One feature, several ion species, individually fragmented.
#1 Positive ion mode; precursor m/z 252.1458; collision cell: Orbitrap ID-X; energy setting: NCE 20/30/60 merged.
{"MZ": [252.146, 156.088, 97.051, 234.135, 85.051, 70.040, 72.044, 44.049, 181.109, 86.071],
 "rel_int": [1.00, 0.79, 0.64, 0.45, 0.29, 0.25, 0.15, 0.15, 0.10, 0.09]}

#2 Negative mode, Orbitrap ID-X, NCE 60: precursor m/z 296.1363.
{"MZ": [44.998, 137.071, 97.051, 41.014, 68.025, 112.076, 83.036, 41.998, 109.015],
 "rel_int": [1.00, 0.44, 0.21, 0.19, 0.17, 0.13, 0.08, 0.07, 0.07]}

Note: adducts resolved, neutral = 251.1385 from 252.1458 as [M+H]+; 251.1381 from 296.1363 as [M+HCOO]-.
{"formula": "C11H17N5O2", "fragments": "from the [M+H]+ precursor, 234.135 C11H16N5O+, 156.088 C5H10N5O+, 97.051 C3H5N4+, 85.051 C2H5N4+, 70.040 C2H4N3+", "smiles": "CNC(=O)Cn1cnc(NC(=O)CCC2CC2)n1"}
